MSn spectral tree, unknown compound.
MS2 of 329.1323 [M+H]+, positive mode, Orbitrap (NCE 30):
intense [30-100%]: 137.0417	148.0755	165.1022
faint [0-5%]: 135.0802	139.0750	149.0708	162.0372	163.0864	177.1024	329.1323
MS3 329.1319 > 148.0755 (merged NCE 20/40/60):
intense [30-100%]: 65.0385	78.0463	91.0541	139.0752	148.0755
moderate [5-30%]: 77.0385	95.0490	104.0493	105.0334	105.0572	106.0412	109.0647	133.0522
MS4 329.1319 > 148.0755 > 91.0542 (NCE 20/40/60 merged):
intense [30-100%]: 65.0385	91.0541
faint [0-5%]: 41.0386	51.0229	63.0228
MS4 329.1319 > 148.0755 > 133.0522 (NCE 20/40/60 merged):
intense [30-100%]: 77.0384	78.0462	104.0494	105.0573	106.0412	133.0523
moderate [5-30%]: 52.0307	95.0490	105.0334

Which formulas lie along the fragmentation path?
C18H21N2O2S+ -(C9H11NOS)-> C9H10NO+ -(C2H3NO)-> C7H7+
C18H21N2O2S+ -(C9H11NOS)-> C9H10NO+ -(CH3)-> C8H7NO+
{"formula": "C18H20N2O2S", "smiles": "COc1cc(C=NNC(=O)CSc2ccccc2C)ccc1C"}
